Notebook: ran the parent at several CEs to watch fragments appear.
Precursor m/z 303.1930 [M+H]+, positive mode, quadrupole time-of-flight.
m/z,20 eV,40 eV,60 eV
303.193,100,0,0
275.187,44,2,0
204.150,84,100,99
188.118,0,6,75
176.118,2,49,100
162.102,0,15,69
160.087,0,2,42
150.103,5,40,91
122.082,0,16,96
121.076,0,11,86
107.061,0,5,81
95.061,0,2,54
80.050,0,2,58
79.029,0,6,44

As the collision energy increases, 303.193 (C15H23N6O+) gives way to 176.118 (C10H14N3+) as the dominant ion.
Note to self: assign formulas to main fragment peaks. 204.150 C12H18N3+, 188.118 C11H14N3+, 176.118 C10H14N3+, 162.102 C9H12N3+, 160.087 C9H10N3+, 150.103 C8H12N3+, 121.076 C7H9N2+, 107.061 C6H7N2+
Candidate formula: C15H22N6O
Structure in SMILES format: CC(C)c1nccc(N2CCCC(n3cc(CO)nn3)C2)n1
